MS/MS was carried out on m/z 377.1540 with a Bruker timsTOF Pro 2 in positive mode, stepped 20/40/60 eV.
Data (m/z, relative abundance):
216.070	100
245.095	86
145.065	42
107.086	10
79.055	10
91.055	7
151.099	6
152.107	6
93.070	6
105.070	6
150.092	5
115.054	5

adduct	[M+H]+
formula	C19H24N2O4S
rdbe	9
groups	urea; benzene ring; piperidine; furan
smiles	Cc1c(CNC(=O)N2CCCC3(CCS(=O)(=O)C3)C2)oc2ccccc12
name	N-[(3-methyl-1-benzofuran-2-yl)methyl]-2,2-dioxo-2lambda6-thia-7-azaspiro[4.5]decane-7-carboxamide
